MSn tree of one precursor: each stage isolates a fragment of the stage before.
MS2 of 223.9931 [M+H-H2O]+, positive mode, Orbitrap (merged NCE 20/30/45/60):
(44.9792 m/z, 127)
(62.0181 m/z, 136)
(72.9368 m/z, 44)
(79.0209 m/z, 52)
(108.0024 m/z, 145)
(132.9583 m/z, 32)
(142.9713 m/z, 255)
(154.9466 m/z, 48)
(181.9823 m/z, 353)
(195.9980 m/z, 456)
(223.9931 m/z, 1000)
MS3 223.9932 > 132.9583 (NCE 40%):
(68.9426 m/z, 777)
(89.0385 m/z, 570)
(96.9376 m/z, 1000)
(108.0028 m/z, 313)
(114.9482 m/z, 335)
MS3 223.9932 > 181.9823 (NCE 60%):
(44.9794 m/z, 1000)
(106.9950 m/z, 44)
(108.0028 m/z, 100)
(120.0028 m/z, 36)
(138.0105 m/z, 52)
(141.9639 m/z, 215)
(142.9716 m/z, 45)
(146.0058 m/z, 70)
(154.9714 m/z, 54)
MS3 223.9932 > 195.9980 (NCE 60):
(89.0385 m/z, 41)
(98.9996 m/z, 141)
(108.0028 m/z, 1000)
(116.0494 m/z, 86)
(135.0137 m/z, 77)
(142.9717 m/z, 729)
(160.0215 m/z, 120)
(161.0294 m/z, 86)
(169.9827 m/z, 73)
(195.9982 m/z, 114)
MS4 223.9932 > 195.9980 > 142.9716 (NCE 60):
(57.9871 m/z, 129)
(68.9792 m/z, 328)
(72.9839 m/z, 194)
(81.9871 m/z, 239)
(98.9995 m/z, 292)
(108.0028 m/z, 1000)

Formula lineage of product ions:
C10H7ClNOS+ -(C2H2O)-> C8H5ClNS+
C10H7ClNOS+ -(CO)-> C9H7ClNS+ -(C3H3N)-> C6H4ClS+
Write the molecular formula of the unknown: C10H8ClNO2S. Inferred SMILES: O=C(O)CCc1nc2cc(Cl)ccc2s1.
